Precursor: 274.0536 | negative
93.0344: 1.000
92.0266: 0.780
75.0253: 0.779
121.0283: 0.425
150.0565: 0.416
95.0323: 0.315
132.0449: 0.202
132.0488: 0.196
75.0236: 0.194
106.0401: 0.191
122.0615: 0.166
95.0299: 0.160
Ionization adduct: [M-H]-. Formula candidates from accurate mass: C8H14N5O2PS (+1.1 ppm), C11H11F2NO5 (+1.3 ppm), C12H15F2NS2 (-1.9 ppm); 33 CHNOPSFCl formulas within 10 ppm. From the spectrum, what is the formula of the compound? C11H11F2NO5. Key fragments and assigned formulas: 132.0449 C8H6NO-, 121.0283 C7H5O2-, 106.0401 C7H6O-, 95.0299 C6H4F-, 93.0344 C6H5O-, 92.0266 C6H4O-, 75.0236 C6H3-. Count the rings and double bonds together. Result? 6. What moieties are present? carboxylic acid, amide, alcohol, benzene ring. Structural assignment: O=C(NC(CO)C(=O)O)c1cccc(OC(F)F)c1. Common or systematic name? (2S)-2-{[3-(difluoromethoxy)phenyl]formamido}-3-hydroxypropanoic acid. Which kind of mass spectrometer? Bruker timsTOF Pro 2. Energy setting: 60 eV. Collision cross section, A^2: 160.4.
